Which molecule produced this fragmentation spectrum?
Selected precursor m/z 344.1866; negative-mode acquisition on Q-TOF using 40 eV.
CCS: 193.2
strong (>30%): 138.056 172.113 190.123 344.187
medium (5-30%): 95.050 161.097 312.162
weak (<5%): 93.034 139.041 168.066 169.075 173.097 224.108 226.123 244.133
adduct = [M-H]-
neutral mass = 345.1940
precursor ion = C20H26NO4-
fragments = 312.162 C19H22NO3-, 190.123 C12H16NO-, 172.113 C12H14N-, 169.075 C8H11NO3-, 161.097 C11H13O-, 139.041 C7H7O3-, 138.056 C7H8NO2-, 95.050 C6H7O-
neutral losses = CH4O (methanol) to 312.162
formula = C20H27NO4
rdbe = 8
groups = carboxylic acid, amide, methoxy, benzene ring
smiles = COc1ccccc1C1(CNC(=O)C2CCC(C(=O)O)C2)CCCC1
name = rac-(1R,3S)-3-({[1-(2-methoxyphenyl)cyclopentyl]methyl}carbamoyl)cyclopentane-1-carboxylic acid
